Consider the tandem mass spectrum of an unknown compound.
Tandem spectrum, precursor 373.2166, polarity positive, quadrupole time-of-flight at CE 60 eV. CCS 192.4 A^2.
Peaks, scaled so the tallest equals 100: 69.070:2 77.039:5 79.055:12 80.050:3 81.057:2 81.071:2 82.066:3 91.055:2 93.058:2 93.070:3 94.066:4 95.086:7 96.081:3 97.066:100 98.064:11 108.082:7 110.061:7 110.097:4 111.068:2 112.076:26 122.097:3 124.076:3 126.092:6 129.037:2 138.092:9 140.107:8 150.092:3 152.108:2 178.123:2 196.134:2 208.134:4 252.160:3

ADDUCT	[M+H]+
FRAGMENTS	140.107 C8H14NO+, 138.092 C8H12NO+, 112.076 C6H10NO+, 97.066 C6H9O+, 79.055 C6H7+
FORMULA	C18H32N2O4S
RDBE	4
SMILES	CCN=S1(=O)CCC2(CC1)CN(C(=O)C1C(C)OC(C)C1C)CCO2
NAME	9-(ethylimino)-4-(2,4,5-trimethyloxolane-3-carbonyl)-1-oxa-9lambda6-thia-4-azaspiro[5.5]undecan-9-one
